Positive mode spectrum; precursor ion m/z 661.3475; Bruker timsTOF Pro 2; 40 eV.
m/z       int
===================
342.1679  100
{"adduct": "[2M+Na]+", "formula": "C18H25NO4"}
